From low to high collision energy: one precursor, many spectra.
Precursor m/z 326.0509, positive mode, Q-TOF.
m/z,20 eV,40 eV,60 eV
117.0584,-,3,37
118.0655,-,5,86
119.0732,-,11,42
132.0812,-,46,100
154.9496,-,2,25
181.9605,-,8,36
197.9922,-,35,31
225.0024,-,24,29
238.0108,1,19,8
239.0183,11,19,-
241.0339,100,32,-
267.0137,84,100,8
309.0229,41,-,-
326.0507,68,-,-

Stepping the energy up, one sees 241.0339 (C10H14BrN2+) lose its lead to 132.0812 (C9H10N+).
Question: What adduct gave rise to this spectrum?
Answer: [M+H]+
Question: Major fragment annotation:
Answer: 309.0229 C13H14BrN2O2+, 267.0137 C11H12BrN2O+, 241.0339 C10H14BrN2+, 239.0183 C10H12BrN2+, 238.0108 C10H11BrN2+, 225.0024 C9H10BrN2+, 197.9922 C8H9BrN+, 181.9605 C7H5BrN+
Question: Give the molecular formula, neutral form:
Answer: C13H16BrN3O2
Question: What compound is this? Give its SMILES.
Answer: N1(C(=O)CC(N)=O)CCN(c2cccc(Br)c2)CC1
